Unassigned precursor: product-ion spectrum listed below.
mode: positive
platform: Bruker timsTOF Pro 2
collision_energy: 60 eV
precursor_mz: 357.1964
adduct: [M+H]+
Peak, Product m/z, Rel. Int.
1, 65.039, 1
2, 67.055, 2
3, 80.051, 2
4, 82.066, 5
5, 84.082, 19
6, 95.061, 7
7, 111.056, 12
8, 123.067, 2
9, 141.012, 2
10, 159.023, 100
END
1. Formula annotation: C16H28N4O3S
2. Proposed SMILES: COC1CCCC1NC1CCN(S(=O)(=O)c2c(C)n[nH]c2C)CC1
